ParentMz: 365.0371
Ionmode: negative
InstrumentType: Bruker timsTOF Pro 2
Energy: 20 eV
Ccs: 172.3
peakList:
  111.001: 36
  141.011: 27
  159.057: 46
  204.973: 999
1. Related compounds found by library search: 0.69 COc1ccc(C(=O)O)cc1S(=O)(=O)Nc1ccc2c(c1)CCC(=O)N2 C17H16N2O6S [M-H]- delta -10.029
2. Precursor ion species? [M-H]-
3. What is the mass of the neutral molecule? 366.0441
4. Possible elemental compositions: C16H15ClN2O4S (+0.7 ppm), C10H4F6N8O (+8.6 ppm), C14H16F2O5S2 (+10.0 ppm); 174 CHNOPSFCl formulas within 10 ppm
5. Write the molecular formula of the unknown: C16H15ClN2O4S
6. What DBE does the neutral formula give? 10
7. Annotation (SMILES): COc1ccc(S(=O)(=O)N2c3ccccc3NC(=O)C2C)cc1Cl
